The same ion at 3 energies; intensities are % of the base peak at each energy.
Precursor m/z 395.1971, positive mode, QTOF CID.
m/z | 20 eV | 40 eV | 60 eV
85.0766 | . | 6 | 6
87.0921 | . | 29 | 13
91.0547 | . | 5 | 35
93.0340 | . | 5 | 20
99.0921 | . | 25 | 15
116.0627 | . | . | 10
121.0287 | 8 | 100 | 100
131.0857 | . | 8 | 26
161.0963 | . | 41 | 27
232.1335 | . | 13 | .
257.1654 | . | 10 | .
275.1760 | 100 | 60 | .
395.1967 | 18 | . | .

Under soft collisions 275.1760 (C16H23N2O2+) leads; under hard collisions 121.0287 (C7H5O2+) leads.
1. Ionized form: [M+H]+
2. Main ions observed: 275.1760 C16H23N2O2+; 257.1654 C16H21N2O+; 232.1335 C14H18NO2+; 161.0963 C11H13O+; 131.0857 C10H11+; 121.0287 C7H5O2+; 99.0921 C5H11N2+; 93.0340 C6H5O+
3. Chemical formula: C23H26N2O4
4. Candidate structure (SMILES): O=C(COc1ccc2c(c1)CCCC2)N1CCN(C(=O)c2ccccc2O)CC1
